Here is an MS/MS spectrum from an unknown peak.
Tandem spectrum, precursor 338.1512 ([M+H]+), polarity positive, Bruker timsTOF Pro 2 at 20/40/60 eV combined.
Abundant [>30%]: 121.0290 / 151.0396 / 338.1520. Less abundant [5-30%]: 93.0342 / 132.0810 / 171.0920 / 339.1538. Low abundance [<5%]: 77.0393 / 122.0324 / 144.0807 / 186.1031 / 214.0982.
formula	C19H19N3O3
smiles	CCc1c(NC(=O)c2occ3c2CCOC3)cnn1-c1ccccc1
